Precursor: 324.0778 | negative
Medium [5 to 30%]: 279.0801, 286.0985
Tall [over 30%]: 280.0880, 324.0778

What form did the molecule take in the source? [M-H]-. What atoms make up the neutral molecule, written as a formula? C20H11N3O2. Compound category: Indoles and derivatives. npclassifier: Alkaloids > Tryptophan alkaloids > Carbazole alkaloids. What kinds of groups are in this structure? imide; benzene ring; indole. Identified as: arcyriaflavin a. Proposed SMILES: O=C1NC(=O)c2c1c1c3ccccc3[nH]c1c1[nH]c3ccccc3c21. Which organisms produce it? Lycogala epidendrum, Arcyria obvelata, Arcyria denudata. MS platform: Orbitrap ID-X, MSn scans merged into one pseudo-MS2. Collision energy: NCE 20/40/60 merged.
